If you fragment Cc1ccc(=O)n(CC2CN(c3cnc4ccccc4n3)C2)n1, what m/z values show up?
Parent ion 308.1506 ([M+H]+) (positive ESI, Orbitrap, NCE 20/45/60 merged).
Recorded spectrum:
{"productMz": [68.049, 69.033, 111.055, 123.055, 129.045, 131.060, 135.092, 147.055, 151.087, 158.071, 163.087, 171.092, 183.079, 198.103, 308.151],
 "intensity": [2, 11, 4, 5, 9, 7, 5, 16, 7, 36, 22, 2, 5, 35, 100]}
